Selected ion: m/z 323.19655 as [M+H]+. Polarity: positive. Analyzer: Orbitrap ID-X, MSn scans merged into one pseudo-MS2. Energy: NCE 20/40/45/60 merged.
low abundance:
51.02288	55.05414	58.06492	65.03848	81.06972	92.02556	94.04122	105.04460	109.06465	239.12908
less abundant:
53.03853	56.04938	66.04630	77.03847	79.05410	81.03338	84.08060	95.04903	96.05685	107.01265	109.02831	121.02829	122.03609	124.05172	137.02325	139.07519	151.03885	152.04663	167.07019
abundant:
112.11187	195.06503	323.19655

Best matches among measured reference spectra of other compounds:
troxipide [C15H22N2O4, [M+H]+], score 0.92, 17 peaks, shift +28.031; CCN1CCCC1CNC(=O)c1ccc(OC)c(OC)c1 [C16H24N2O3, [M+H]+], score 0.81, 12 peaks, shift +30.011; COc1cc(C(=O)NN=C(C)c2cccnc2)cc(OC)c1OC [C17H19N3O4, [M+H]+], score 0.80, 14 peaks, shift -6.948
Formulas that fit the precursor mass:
C17H26N2O4 (+0.1 ppm), C15H28F2N2OS (+0.7 ppm), C11H27N6O3P (+3.3 ppm), C18H27FN2S (+4.3 ppm), C20H25F3 (-4.8 ppm); 12 CHNOPSFCl formulas within 5 ppm
Which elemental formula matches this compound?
C17H26N2O4
Write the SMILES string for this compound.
CCN1CCCC1CNC(=O)c1cc(OC)c(OC)c(OC)c1
